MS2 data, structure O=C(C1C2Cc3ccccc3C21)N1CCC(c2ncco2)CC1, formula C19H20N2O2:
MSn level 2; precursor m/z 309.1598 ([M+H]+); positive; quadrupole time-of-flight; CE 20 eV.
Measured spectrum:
m/z (Th) = 129.070; 153.103; 157.065; 179.082; 309.160
Abundance = 0.10; 1.00; 0.49; 0.03; 0.38
ion = C10H9+; C8H13N2O+; C11H9O+; C9H11N2O2+; C19H21N2O2+
